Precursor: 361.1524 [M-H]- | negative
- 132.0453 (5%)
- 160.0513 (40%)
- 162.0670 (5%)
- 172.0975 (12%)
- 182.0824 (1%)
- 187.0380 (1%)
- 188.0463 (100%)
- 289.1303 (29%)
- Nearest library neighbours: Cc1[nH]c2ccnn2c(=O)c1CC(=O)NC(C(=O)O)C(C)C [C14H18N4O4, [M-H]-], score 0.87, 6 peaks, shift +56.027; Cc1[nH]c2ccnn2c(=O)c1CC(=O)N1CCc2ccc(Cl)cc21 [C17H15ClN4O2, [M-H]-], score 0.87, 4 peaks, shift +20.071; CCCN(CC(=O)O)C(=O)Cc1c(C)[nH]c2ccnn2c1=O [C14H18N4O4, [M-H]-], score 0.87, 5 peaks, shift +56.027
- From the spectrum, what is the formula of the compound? C17H22N4O5
- Key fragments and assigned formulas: 289.1303 C14H17N4O3-, 188.0463 C9H6N3O2-, 172.0975 C8H14NO3-, 160.0513 C8H6N3O-, 132.0453 C8H6NO-
- Unsaturation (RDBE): 9
- Key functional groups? carboxylic acid, amide, pyrazole, pyrimidine
- Enter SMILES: Cc1[nH]c2ccnn2c(=O)c1CC(=O)N(CCC(=O)O)CC1CCCO1
- MS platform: Bruker timsTOF Pro 2
- CE: 40 eV
- CCS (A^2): 181.2
